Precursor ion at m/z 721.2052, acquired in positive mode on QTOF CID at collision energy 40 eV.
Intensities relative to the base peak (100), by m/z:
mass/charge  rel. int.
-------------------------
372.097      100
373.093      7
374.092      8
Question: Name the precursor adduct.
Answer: [2M+Na]+
Question: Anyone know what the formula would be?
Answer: C14H18F3N3O2S
